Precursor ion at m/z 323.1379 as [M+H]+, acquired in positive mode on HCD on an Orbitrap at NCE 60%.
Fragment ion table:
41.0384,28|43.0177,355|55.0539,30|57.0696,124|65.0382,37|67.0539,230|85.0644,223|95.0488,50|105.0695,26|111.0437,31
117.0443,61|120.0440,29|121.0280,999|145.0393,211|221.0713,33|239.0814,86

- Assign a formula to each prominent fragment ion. 239.0814 C14H11N2O2+; 145.0393 C8H5N2O+; 121.0280 C7H5O2+; 117.0443 C7H5N2+; 85.0644 C5H9O+; 67.0539 C5H7+; 57.0696 C4H9+; 43.0177 C2H3O+
- Loss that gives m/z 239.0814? C5H8O
- Based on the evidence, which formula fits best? C19H18N2O3
- Best-matching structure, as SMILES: N#Cc1ccccc1NC(=O)c1ccc(OCC2CCCO2)cc1
